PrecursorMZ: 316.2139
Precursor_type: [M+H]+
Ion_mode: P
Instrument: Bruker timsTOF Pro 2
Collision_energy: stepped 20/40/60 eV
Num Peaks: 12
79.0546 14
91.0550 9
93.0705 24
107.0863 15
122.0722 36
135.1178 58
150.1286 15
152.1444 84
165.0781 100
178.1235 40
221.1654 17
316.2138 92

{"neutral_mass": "315.2059", "candidate_formulas": "C9H27ClFN9 (+1.4 ppm), C17H25N5O (+2.3 ppm), C11H27F2N5O3 (-5.0 ppm); 10 CHNOPSFCl formulas within 10 ppm", "formula": "C17H25N5O", "fragments": "221.1654 C13H21N2O+; 178.1235 C11H16NO+; 165.0781 C7H9N4O+; 152.1444 C10H18N+; 135.1178 C10H15+; 122.0722 C6H8N3+; 107.0863 C8H11+; 93.0705 C7H9+", "rdbe": "8", "name": "N-{2-[(pyrimidin-2-yl)amino]ethyl}-4-azatricyclo[4.3.1.1,3,8]undecane-4-carboxamide", "smiles": "O=C(NCCNc1ncccn1)N1CC2CC3CC(C2)CC1C3"}
